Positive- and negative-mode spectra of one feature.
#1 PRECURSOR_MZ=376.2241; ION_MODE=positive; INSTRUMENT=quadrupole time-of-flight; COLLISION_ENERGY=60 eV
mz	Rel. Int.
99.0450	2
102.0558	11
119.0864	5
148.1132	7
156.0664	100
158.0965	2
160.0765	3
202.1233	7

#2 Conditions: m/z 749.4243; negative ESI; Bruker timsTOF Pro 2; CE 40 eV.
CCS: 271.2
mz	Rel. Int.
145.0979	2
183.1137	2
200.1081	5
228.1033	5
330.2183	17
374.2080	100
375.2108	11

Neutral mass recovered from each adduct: 375.2168 from 376.2241 as [M+H]+, 375.2158 from 749.4243 as [2M-H]-.
Question: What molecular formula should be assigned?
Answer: C20H29N3O4
Question: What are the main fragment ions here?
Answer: from the [2M-H]- precursor, 374.2080 C20H28N3O4-; 330.2183 C19H28N3O2-; 228.1033 C14H14NO2-; 200.1081 C13H14NO-
Question: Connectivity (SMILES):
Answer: Cc1cc(C)c(N2CC(C(=O)N(CCN(C)C)CC(=O)O)CC2=O)c(C)c1
